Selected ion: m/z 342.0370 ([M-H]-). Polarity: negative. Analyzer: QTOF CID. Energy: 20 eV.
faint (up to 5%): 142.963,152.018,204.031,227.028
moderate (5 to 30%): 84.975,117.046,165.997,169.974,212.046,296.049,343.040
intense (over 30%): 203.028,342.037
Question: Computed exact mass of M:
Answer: 343.0449
Question: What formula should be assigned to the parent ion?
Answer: C16H12N3O2S2-
Question: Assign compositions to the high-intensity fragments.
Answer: 296.049 C15H10N3O2S-; 212.046 C11H6N3O2-; 203.028 C10H7N2OS-; 169.974 C6H4NOS2-; 165.997 C7H4NO2S-; 152.018 C7H6NOS-; 117.046 C7H5N2-; 84.975 C3HOS-
Question: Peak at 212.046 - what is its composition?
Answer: C11H6N3O2-
Question: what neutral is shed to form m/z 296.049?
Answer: CH2S
Question: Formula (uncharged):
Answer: C16H13N3O2S2
Question: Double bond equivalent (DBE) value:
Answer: 12
Question: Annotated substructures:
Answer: amide, nitrile, thioether, benzene ring, thiophene
Question: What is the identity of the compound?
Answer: N-(4-cyanophenyl)-3-(thiophene-2-carbonyl)-1,3-thiazolidine-4-carboxamide
Question: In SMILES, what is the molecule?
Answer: c1ccsc1C(=O)N1CSCC1C(=O)Nc1ccc(C#N)cc1
